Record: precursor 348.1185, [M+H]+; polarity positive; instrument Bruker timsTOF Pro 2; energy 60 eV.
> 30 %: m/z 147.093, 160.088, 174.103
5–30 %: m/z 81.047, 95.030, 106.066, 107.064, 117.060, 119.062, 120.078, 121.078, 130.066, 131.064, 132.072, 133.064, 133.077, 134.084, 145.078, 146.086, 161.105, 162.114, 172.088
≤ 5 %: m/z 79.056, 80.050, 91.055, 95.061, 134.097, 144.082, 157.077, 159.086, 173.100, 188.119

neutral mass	347.1104
precursor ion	C17H19FN3O2S+
fragments	188.119 C11H14N3+; 162.114 C10H14N2+; 134.084 C8H10N2+; 95.030 C6H4F+; 91.055 C7H7+
formula	C17H18FN3O2S
rdbe	10
groups	sulfonamide; benzene ring; pyrrolidine; pyrazole; aryl fluoride
smiles	C12C=C(c3ccnn3C)CC(CC1)N2S(=O)(=O)c1cccc(F)c1
